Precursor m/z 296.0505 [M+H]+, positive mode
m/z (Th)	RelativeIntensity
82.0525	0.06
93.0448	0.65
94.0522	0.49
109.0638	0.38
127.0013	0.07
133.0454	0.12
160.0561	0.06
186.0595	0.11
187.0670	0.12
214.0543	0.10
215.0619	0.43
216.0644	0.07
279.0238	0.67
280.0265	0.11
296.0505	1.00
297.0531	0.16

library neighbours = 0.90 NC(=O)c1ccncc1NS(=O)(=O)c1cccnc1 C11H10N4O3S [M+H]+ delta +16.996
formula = C12H10FN3O3S
fragments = 279.0238 C12H8FN2O3S+; 94.0522 C5H6N2+; 93.0448 C5H5N2+
neutral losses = H3N (ammonia) to 279.0238
smiles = NC(=O)c1ccncc1NS(=O)(=O)c1ccc(F)cc1
instrument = Bruker timsTOF Pro 2
collision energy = 20/40/60 eV combined
ccs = 164.3
